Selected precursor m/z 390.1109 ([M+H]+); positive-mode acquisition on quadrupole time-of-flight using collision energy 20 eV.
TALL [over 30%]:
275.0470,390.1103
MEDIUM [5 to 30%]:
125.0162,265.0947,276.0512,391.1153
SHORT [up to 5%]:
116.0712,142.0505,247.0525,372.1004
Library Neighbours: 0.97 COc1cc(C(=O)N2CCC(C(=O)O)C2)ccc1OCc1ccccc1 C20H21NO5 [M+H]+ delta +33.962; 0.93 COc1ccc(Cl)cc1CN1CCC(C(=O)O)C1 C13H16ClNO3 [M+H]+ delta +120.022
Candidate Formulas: C20H20ClNO5 (+1.6 ppm), C13H18Cl2FN9 (-2.6 ppm), C13H19N5O7S (+8.0 ppm), C11H21F2N5O4S2 (+8.5 ppm), C15H16N7O4P (+9.0 ppm); 147 CHNOPSFCl formulas within 10 ppm
Formula: C20H20ClNO5
Diagnostic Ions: 125.0162 = chlorobenzyl
Groups: carboxylic acid; amide; methoxy; benzene ring; pyrrolidine; aryl chloride
Smiles: COc1cc(C(=O)N2CCC(C(=O)O)C2)ccc1OCc1ccc(Cl)cc1
